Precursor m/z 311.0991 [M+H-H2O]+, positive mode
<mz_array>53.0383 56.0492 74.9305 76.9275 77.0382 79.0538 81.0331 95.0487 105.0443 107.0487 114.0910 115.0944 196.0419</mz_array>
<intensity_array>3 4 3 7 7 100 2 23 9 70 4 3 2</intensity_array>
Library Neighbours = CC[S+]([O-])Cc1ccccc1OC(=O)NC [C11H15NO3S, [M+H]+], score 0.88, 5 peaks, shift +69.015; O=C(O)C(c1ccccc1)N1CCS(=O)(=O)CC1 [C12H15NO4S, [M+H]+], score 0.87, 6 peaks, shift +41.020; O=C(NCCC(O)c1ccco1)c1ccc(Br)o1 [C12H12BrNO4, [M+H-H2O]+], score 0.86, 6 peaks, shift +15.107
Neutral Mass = 328.1035
Candidate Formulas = C20H18ClFO (-1.9 ppm), C15H15F3N2O3 (-3.3 ppm), C14H21N2O3PS (+4.1 ppm); 38 CHNOPSFCl formulas within 5 ppm
Formula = C15H15F3N2O3
Diagnostic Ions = 77.0382 = phenyl
Smiles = O=C(NCCC(O)c1ccco1)Nc1ccc(C(F)(F)F)cc1
Instrument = Orbitrap ID-X
Collision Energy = 60% (normalized)
